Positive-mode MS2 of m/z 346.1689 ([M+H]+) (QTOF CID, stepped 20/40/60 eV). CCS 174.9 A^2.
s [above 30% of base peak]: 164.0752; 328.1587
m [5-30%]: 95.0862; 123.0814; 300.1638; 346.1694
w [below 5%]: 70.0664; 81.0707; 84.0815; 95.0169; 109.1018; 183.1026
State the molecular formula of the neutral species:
C16H27NO5S
Compound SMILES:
CS(=O)(=O)CC1CCCN1C(=O)CC1(CC(=O)O)CCCCC1
